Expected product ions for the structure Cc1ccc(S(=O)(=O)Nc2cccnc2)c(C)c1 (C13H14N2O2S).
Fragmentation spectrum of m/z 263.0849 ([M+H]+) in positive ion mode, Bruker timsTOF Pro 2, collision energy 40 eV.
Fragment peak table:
High (30-100%): 94.0532 | Mid (5-30%): 67.0420,93.0454 | Low (0-5%): 157.0881
Collision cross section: 161.8
